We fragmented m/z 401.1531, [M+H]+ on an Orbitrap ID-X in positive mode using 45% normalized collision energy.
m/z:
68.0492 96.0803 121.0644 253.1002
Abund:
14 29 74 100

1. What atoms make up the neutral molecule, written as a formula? C21H24N2O4S
2. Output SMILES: COc1cccc(CC(=O)N2CC3CC2CC3NS(=O)(=O)c2ccccc2)c1
